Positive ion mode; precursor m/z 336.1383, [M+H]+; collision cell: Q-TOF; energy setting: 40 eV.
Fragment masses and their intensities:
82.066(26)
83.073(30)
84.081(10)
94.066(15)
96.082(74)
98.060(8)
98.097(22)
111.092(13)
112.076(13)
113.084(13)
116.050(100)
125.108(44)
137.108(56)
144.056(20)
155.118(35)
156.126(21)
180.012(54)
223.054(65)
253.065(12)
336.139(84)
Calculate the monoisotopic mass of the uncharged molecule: 335.1304. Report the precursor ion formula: C16H22N3O3S+. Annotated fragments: 223.054 C10H11N2O2S+; 180.012 C8H6NO2S+; 137.108 C8H13N2+; 116.050 C8H6N+; 96.082 C6H10N+. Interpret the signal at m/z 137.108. C8H13N2+. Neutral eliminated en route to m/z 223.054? C6H11NO. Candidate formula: C16H21N3O3S. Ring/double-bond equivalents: 8. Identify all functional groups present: tertiary amine, nitrile, sulfonamide, benzene ring, piperidine, morpholine. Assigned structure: Cc1cc(S(=O)(=O)N2CCOC3CCN(C)CC32)ccc1C#N.
